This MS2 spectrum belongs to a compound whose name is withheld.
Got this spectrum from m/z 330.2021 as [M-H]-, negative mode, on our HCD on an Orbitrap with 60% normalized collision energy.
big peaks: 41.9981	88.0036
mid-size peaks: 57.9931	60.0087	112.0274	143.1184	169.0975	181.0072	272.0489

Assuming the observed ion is [M-H]-, M is 330.2021 + 1.0073 = 331.2094 Da.
Taking C15H29N3O5 from the 9 candidates at 5 ppm (-4.1 ppm error, RDBE 3).
Key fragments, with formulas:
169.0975 C8H13N2O2-, loss of C7H15NO3
143.1184 C7H15N2O-, loss of C8H13NO4
112.0274 C4H4N2O2-, loss of C11H24NO3
88.0036 C2H2NO3-, loss of C13H26N2O2
60.0087 CH2NO2-, loss of C14H26N2O3
57.9931 CNO2-, loss of C14H28N2O3
41.9981 CNO-, loss of C14H28N2O4; cyanate
Name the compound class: Organic oxygen compounds > Organooxygen compounds > Alcohols and polyols
The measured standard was Marimastat (C15H29N3O5), SMILES ONC(=O)C(O)C(CC(C)C)C(=O)NC(C(=O)NC)C(C)(C)C.
